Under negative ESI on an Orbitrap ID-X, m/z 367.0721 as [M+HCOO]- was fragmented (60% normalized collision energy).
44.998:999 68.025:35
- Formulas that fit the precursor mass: C13H14N4O4S (+1.0 ppm), C11H22ClF2O2PS (+1.3 ppm), C10H18ClF3N2O2S (+2.9 ppm), C11H21Cl2FO5 (-3.4 ppm), C7H17Cl2FN6O3 (+4.9 ppm); 46 CHNOPSFCl formulas within 5 ppm
- Write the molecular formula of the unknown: C13H14N4O4S
- Rings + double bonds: 9
- Canonical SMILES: COC(=O)c1ccc(S(=O)(=O)N2CC(n3ccnn3)C2)cc1
